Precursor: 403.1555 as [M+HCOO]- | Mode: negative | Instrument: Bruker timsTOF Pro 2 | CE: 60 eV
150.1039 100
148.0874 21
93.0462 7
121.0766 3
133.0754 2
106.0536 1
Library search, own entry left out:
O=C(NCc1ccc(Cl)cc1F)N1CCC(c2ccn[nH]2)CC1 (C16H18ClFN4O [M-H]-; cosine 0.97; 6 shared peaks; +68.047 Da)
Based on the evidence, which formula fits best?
C19H23ClN4O
Which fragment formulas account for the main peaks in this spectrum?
150.1039 C8H12N3-, 148.0874 C8H10N3-, 93.0462 C5H5N2-
functional_groups:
urea, benzene ring, piperidine, pyrazole, aryl chloride
SMILES:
O=C(NC1CC(c2ccc(Cl)cc2)C1)N1CCC(c2ccn[nH]2)CC1
